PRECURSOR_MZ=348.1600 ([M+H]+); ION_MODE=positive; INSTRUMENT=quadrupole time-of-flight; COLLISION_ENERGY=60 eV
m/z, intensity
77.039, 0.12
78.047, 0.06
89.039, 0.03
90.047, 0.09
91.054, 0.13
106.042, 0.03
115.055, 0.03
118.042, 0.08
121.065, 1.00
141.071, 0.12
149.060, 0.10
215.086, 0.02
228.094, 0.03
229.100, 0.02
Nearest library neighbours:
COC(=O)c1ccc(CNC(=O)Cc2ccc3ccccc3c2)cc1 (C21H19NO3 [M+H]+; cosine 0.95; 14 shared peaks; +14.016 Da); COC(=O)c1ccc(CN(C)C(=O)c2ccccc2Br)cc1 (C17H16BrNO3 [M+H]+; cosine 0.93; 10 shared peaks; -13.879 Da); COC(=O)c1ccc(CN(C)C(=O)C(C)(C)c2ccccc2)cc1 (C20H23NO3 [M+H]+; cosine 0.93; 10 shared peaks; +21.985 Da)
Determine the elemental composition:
C22H21NO3
Assigned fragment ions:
121.065 C8H9O+; 91.054 C7H7+; 77.039 C6H5+
Which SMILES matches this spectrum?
COC(=O)c1ccc(CN(C)C(=O)Cc2ccc3ccccc3c2)cc1
Identified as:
methyl 4-{[N-methyl-2-(naphthalen-2-yl)acetamido]methyl}benzoate
